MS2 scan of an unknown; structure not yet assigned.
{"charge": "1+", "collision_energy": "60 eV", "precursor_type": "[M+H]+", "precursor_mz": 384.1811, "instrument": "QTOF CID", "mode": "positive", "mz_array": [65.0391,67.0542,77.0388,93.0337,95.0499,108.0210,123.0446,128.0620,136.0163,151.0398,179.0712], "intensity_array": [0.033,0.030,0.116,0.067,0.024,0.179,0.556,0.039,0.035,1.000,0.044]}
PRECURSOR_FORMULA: C22H26NO5+. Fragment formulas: 151.0398 C8H7O3+, 123.0446 C7H7O2+, 108.0210 C6H4O2+, 93.0337 C6H5O+, 77.0388 C6H5+. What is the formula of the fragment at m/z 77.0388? C6H5+. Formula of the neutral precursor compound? C22H25NO5. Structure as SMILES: CCOc1ccc(C(=O)N2CCC(C(=O)O)(c3ccccc3)CC2)cc1OC.
